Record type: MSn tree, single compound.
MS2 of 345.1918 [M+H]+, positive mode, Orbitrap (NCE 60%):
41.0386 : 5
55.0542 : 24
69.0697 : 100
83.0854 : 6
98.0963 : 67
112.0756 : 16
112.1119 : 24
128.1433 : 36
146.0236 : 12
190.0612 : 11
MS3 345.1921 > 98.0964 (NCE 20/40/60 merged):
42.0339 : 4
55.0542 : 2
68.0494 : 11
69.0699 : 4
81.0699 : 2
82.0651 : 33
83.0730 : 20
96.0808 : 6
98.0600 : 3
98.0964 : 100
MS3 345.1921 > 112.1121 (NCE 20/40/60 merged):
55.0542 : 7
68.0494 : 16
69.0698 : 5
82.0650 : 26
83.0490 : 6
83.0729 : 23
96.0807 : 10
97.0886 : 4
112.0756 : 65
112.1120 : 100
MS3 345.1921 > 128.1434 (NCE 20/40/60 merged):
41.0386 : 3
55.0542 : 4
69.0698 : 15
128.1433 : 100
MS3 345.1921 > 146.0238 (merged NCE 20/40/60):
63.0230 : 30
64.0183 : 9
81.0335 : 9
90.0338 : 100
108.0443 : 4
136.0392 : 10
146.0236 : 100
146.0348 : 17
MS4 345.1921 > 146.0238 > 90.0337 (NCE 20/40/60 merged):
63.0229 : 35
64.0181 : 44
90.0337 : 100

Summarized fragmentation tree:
C18H25N4O3+ -(C12H13N3O3)-> C6H12N+
C18H25N4O3+ -(C11H11N3O3)-> C7H14N+
C18H25N4O3+ -(C10H7N3O3)-> C8H18N+
C18H25N4O3+ -(C10H21N3O)-> C8H4NO2+ -(C2O2)-> C6H4N+
formula: C18H24N4O3
smiles: CC1CCN(C(=O)Nc2ccc(C3=NNC(=O)CO3)cc2)CC1(C)C
